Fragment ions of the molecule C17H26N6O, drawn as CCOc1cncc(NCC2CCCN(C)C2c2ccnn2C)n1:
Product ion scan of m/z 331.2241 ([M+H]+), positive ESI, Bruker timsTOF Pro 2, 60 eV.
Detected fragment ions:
{"productMz": [84.0813, 94.0652, 95.0247, 95.0610, 106.0410, 109.0781, 110.0974, 121.0770, 124.0514, 133.0767, 149.1087, 162.0668],
 "relInt": [143, 188, 291, 849, 179, 137, 800, 179, 1000, 152, 348, 159],
 "annotation": ["C5H10N+", "C6H8N+", "C4H3N2O+", "C5H7N2+", "C5H4N3+", "C6H9N2+", "C7H12N+", "C7H9N2+", "C5H6N3O+", "C8H9N2+", "C9H13N2+", "C8H8N3O+"]}
Collision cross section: 178.5
